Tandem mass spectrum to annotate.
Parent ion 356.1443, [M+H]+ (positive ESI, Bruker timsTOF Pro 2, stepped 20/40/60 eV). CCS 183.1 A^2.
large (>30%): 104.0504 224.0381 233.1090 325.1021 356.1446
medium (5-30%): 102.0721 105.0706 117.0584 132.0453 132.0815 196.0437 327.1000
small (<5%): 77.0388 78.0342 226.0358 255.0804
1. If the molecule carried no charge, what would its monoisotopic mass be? 355.1366
2. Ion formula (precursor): C16H23FN3O3S+
3. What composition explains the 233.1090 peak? C13H14FN2O+
4. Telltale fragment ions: 77.0388 = phenyl
5. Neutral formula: C16H22FN3O3S
6. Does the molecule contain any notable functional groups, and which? amide, secondary amine, aniline nitrogen, sulfonamide, benzene ring, pyrrolidine
7. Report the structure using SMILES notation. CNCC1CC(F)CN1C(=O)c1cccc(N2CCCS2(=O)=O)c1
